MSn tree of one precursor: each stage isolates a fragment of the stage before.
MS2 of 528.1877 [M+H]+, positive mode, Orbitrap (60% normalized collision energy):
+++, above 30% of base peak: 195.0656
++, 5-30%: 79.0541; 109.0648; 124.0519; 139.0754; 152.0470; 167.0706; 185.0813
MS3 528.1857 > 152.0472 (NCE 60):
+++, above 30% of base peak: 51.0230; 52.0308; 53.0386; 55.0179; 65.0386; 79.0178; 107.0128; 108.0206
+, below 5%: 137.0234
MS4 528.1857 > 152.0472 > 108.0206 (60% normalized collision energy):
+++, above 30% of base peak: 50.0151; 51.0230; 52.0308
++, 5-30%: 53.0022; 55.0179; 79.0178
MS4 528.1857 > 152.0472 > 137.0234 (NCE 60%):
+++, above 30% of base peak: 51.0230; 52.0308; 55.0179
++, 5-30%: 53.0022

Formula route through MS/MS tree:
C27H30NO10+ -(C19H22NO7)-> C8H8O3+ -(C2H4O)-> C6H4O2+
C27H30NO10+ -(C19H22NO7)-> C8H8O3+ -(CH3)-> C7H5O3+
1. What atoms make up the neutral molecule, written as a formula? C27H29NO10
2. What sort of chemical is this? Benzene and substituted derivatives / Benzoic acids and derivatives
3. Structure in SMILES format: COc1cc(C(=O)OCc2cccc(COC(=O)c3cc(OC)c(OC)c(OC)c3)n2)cc(OC)c1OC
4. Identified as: Pirozadil
